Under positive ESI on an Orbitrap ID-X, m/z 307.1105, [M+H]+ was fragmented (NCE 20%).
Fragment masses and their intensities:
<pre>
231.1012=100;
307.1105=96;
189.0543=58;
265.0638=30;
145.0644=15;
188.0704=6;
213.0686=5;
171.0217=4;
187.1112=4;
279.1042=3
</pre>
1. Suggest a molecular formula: C15H18N2O3S
2. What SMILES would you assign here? CC(C)OC(=O)C1C2NC(=S)NC1(C)Oc1ccccc12
